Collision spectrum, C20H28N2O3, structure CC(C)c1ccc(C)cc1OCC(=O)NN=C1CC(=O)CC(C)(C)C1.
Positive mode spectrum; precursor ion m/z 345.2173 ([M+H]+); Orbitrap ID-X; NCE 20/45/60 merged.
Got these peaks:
major (above 30% of base peak): 167.1179 [C9H15N2O+], 181.0973 [C9H13N2O2+], 345.2167 [C20H29N2O3+]
moderate (5-30%): 68.0129 [C3H2NO+], 83.0489 [C5H7O+], 121.0645 [C8H9O+], 122.0598 [C7H8NO+], 139.0865 [C7H11N2O+], 152.1067 [C9H14NO+], 154.1099 [C8H14N2O+], 155.1178 [C8H15N2O+], 195.1128 [C10H15N2O2+]
